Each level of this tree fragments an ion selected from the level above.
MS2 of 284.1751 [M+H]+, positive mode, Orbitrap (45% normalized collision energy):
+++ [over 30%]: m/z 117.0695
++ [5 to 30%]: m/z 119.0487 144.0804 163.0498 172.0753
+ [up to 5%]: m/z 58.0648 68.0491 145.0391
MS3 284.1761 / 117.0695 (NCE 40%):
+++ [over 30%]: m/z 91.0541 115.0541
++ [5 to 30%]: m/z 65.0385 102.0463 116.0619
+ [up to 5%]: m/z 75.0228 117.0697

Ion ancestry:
C17H22N3O+, minus C8H13N3O gives C9H9+
- Formula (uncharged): C17H21N3O
- Enter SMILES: CCc1cccc(CC(=O)NC2CCCc3cn[nH]c32)c1
